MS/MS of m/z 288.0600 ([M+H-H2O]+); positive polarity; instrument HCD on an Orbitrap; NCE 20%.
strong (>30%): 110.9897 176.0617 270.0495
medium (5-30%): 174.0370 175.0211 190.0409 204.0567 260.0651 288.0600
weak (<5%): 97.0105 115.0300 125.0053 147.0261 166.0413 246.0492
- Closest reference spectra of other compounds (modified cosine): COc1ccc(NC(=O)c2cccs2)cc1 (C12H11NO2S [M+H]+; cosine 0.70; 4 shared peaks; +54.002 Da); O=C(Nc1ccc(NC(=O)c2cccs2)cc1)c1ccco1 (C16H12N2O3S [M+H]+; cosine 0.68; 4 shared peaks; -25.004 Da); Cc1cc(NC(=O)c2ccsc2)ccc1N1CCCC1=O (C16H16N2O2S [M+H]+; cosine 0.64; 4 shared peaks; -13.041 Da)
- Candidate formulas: C14H12FN3O2S (-0.5 ppm), C6H14ClF2N7OS (-1.4 ppm), C15H16NO2PS (-2.1 ppm); 28 CHNOPSFCl formulas within 5 ppm
- Empirical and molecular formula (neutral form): C14H12FN3O2S
- What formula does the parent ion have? C14H11FN3OS+
- SMILES: OC(CNc1ncc(F)cn1)c1ccc(-c2cccs2)o1
